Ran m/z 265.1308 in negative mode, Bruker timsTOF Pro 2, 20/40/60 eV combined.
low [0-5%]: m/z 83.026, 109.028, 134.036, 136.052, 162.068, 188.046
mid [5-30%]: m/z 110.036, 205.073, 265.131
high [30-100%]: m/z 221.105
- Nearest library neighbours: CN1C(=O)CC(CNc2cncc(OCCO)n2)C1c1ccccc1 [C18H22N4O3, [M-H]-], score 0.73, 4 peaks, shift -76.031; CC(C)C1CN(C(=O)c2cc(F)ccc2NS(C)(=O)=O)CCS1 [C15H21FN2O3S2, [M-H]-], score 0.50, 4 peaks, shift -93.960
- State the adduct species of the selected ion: [M-H]-
- Possible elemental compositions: C12H18N4O3 (+0.7 ppm), C12H26O2S2 (+2.5 ppm), C11H23ClN2O3 (-6.2 ppm), C12H18F4N2 (-9.5 ppm); 12 CHNOPSFCl formulas within 10 ppm
- Neutral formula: C12H18N4O3
- Assign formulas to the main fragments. 221.105 C10H13N4O2-; 205.073 C9H9N4O2-; 110.036 C4H4N3O-
- Any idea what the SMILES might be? C1CC(Nc2cncc(OCCO)n2)C(C)NC1=O
